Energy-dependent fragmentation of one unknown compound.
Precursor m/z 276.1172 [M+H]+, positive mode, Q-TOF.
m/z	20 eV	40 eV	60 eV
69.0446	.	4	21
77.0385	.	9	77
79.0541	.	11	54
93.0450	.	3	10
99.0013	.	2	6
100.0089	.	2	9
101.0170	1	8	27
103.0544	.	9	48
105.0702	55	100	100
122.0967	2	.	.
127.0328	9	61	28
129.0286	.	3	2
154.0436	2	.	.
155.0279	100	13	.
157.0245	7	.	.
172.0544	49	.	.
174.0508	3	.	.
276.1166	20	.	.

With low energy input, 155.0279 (C6H7N2OS+) is the prominent product ion; with high energy input, 105.0702 (C8H9+) is.
FORMULA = C14H17N3OS
NAME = 2-(1H-imidazol-2-ylsulfanyl)-N-(1-phenylethyl)propanamide
SMILES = CC(Sc1ncc[nH]1)C(=O)NC(C)c1ccccc1
